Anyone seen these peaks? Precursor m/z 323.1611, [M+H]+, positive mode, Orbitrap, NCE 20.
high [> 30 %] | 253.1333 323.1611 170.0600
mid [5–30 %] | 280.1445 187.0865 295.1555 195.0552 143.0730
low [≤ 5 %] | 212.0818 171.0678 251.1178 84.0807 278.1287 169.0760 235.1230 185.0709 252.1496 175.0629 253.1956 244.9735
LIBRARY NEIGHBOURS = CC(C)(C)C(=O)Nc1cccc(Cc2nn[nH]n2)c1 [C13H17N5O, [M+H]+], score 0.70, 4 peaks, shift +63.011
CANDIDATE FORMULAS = C9H19F5N6O (-0.7 ppm), C17H18N6O (-1.2 ppm), C9H20ClFN10 (-2.1 ppm); 18 CHNOPSFCl formulas within 5 ppm
FORMULA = C17H18N6O
GROUPS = amide; benzene ring; pyridine
SMILES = c1c(C(=O)NC2(c3nn[nH]n3)CCCC2)ccc2nccc(C)c12
